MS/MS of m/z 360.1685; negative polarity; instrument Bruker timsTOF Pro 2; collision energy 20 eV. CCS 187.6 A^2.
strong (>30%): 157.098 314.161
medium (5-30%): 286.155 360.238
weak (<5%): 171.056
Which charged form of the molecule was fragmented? [M+HCOO]-
Formula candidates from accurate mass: C16H21N5O2 (+2.5 ppm), C12H26FNO7 (+3.1 ppm), C16H29NOS2 (+3.9 ppm), C8H26ClN9S (-5.5 ppm), C15H25NO6 (+6.7 ppm); 24 CHNOPSFCl formulas within 10 ppm
Which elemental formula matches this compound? C16H21N5O2
Q: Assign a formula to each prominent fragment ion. 314.161 C16H20N5O2-; 157.098 C7H13N2O2-
How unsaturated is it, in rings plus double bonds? 9
Resolved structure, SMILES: CCC1COCCN1C(=O)NCc1cn(-c2ccccc2)nn1
